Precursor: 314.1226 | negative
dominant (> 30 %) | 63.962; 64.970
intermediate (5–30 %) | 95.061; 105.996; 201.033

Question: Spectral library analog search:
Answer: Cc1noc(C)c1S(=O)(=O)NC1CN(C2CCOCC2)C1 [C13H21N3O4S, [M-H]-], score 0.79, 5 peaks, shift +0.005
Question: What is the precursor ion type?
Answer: [M-H]-
Question: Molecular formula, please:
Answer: C18H21NO2S
Question: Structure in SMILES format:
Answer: CSc1ccc(C(O)CNC(=O)Cc2cccc(C)c2)cc1
Question: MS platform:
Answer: Orbitrap ID-X
Question: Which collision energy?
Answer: NCE 60%
